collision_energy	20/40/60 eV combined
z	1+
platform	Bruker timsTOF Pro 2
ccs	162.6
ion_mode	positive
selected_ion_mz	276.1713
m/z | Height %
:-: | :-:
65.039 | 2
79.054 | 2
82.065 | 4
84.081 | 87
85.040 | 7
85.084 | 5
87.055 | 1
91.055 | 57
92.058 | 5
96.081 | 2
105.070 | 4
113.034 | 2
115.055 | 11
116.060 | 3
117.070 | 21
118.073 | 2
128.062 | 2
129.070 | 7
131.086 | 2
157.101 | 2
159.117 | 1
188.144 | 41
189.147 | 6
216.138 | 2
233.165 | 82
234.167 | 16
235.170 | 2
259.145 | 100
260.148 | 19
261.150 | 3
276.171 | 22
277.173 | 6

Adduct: [M+H]+
Neutral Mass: 275.1634
Precursor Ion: C15H22N3O2+
Fragments: 259.145 C15H19N2O2+, 233.165 C14H21N2O+, 188.144 C13H18N+, 129.070 C10H9+, 117.070 C9H9+, 115.055 C9H7+, 91.055 C7H7+, 84.081 C5H10N+
Neutral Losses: H3N (ammonia) to 259.145, CHNO (isocyanic acid) to 233.165
Diagnostic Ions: 91.055 = benzyl/tropylium
Formula: C15H21N3O2
Rdbe: 7
Groups: amide; imide; tertiary amine; urea; benzene ring; pyrrolidine
Smiles: NC(=O)NC(=O)CN1CCCC1CCc1ccccc1
